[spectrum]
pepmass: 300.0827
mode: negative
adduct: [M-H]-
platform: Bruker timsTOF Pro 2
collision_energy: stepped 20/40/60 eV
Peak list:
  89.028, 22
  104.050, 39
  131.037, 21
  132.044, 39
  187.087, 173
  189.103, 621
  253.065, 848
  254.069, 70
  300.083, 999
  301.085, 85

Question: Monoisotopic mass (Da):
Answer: 301.0896
Question: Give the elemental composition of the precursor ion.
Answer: C12H15FN3O3S-
Question: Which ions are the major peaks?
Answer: 253.065 C11H13N2O3S-, 189.103 C11H13N2O-, 187.087 C11H11N2O-
Question: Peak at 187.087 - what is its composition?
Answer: C11H11N2O-
Question: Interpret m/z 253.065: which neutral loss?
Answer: CH2FN
Question: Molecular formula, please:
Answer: C12H16FN3O3S
Question: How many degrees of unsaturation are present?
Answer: 6
Question: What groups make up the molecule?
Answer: amide; secondary amine; sulfonamide; benzene ring; piperazine; aryl fluoride
Question: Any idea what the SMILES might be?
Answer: CNS(=O)(=O)c1cc(C(=O)N2CCNCC2)ccc1F
